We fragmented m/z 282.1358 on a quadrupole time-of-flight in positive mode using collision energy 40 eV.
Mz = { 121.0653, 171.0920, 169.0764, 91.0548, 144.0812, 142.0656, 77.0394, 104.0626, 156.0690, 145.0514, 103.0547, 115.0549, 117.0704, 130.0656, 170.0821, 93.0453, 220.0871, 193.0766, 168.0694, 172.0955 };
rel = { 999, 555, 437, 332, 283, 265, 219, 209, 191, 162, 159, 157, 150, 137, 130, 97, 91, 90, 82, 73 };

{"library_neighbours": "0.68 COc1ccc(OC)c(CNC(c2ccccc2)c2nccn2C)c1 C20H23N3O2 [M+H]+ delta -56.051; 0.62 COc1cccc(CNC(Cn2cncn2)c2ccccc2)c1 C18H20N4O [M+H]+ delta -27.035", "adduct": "[M+H]+", "candidate_formulas": "C13H20N3O2P (-2.8 ppm), C15H15N5O (+3.1 ppm), C10H15F4N5 (+7.7 ppm), C12H25ClNO2P (-9.3 ppm); 19 CHNOPSFCl formulas within 10 ppm", "formula": "C15H15N5O", "precursor_ion": "C15H16N5O+", "smiles": "c1ncc(NCc2cccc(CO)c2)nc1-n1cccn1"}
